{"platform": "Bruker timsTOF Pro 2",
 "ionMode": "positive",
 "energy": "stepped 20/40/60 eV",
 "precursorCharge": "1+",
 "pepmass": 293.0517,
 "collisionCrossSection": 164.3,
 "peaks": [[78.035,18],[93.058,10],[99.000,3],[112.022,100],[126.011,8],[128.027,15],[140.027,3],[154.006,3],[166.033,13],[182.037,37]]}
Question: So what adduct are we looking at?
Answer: [M+H]+
Question: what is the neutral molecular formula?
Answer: C14H13ClN2OS
Question: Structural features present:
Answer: amide; thioether; benzene ring; pyridine; aryl chloride
Question: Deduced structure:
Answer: O=C(CCSc1ccccn1)Nc1ccccc1Cl
